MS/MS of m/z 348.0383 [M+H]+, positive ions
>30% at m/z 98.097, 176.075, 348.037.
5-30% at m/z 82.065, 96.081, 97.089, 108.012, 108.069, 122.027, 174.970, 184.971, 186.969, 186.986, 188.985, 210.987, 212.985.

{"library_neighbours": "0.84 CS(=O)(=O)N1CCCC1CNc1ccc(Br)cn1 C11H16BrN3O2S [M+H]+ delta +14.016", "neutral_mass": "347.0303", "formula": "C12H18BrN3O2S", "fragments": "210.987 C8H8BrN2+; 186.986 C6H8BrN2+; 176.075 C7H14NO2S+; 122.027 C3H8NO2S+; 108.069 C6H8N2+; 108.012 C2H6NO2S+; 98.097 C6H12N+; 96.081 C6H10N+", "smiles": "c1ncc(NCC2CCN(S(C)(=O)=O)CC2)cc1Br", "instrument": "Bruker timsTOF Pro 2", "collision_energy": "20/40/60 eV combined", "ccs": "166.8"}
